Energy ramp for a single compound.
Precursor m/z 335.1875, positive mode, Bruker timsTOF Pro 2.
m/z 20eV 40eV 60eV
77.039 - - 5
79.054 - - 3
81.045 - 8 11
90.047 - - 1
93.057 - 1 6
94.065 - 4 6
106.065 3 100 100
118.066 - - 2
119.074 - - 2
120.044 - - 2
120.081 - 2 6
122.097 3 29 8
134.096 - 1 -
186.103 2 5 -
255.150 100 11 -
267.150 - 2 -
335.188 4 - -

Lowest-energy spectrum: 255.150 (C16H19N2O+) on top. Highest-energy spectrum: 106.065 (C7H8N+) on top.
Question: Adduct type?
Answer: [M+H]+
Question: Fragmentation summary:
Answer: 255.150 C16H19N2O+; 122.097 C8H12N+; 106.065 C7H8N+; 81.045 C4H5N2+
Question: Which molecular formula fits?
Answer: C20H22N4O
Question: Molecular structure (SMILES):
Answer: CCN(C(=O)Cc1ccc(NCc2ncc[nH]2)cc1)c1ccccc1
